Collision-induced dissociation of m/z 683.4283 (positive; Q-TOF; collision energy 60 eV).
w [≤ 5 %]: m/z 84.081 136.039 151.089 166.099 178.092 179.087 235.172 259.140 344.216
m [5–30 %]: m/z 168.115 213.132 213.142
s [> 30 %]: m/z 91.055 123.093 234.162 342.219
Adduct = [2M+H]+
Formula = C20H27N3O2
Smiles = Cc1n[nH]c(C)c1C(C)C(=O)NC1CCCC1OCc1ccccc1
